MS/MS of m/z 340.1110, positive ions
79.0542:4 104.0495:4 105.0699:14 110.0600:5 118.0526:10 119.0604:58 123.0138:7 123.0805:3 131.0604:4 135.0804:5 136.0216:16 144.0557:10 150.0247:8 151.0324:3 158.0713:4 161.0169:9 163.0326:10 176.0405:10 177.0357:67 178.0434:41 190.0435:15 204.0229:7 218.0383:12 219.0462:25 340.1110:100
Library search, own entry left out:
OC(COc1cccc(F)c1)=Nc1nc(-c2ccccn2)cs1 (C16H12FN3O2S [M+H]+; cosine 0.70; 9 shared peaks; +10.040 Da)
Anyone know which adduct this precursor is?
[M+H]+
Which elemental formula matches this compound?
C18H17N3O2S
Main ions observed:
190.0435 C9H8N3S+, 178.0434 C8H8N3S+, 105.0699 C8H9+
Proposed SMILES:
n1ccccc1-c1cnc(NC(=O)COc2ccc(C)cc2C)s1
MS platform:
Orbitrap ID-X
Collision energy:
stepped or merged NCE 15/20/30/60
